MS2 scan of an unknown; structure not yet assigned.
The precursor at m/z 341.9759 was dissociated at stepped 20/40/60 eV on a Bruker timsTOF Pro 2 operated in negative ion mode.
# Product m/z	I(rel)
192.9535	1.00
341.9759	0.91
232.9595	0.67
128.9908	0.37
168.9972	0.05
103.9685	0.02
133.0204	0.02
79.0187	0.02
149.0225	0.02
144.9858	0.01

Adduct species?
[M-H]-
What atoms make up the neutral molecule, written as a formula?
C12H7ClFN3O4S
Structure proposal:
O=S(=O)(Nc1nnc(-c2ccco2)o1)c1ccc(F)c(Cl)c1
